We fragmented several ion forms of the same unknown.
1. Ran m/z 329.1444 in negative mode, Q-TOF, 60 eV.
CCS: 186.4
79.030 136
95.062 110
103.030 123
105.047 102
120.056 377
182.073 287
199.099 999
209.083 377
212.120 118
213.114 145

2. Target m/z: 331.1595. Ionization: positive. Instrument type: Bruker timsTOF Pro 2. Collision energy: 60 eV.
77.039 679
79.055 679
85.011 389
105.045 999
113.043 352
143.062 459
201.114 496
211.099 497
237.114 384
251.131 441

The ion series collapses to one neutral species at 330.1517 from 329.1444 as [M-H]-, 330.1522 from 331.1595 as [M+H]+.
Question: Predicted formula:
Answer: C17H22N4OS
Question: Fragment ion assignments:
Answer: from the [M-H]- precursor, 213.114 C12H13N4-; 209.083 C12H9N4-; 199.099 C11H11N4-; 182.073 C11H8N3-; 120.056 C6H6N3-
Question: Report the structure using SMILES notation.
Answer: Cc1nc(-c2ccccn2)nc(NCC2(O)CCSCC2)c1C
